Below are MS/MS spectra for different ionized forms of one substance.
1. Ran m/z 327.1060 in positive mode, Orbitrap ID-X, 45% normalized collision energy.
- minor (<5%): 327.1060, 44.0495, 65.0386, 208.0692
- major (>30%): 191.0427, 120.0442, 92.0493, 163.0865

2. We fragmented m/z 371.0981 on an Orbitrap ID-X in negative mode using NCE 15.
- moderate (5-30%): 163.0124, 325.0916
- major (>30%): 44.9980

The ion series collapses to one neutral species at 326.0987 from 327.1060 as [M+H]+; 326.0999 from 371.0981 as [M+HCOO]-.
{"formula": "C14H13F3N4O2", "fragments": "from the [M+H]+ precursor, 191.0427 C7H6F3N2O+; 163.0865 C9H11N2O+; 120.0442 C7H6NO+; 92.0493 C6H6N+; 44.0495 C2H6N+", "smiles": "O=C(Cc1cccnc1)NCCn1nc(C(F)(F)F)ccc1=O"}
